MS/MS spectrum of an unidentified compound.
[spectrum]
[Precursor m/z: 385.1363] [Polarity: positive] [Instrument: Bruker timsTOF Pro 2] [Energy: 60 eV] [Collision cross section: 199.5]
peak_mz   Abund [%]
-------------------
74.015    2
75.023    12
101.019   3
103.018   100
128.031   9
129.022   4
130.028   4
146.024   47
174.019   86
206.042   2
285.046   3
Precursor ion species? [M+H]+
Neutral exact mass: 384.1285
Which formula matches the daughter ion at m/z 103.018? C7H3O+
Going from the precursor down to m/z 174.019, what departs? C12H15F2N
Formula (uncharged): C21H18F2N2O3
Molecular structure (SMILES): O=C1c2ccc(C(=O)Nc3ccc(F)cc3F)cc2C(=O)N1C1CCCCC1
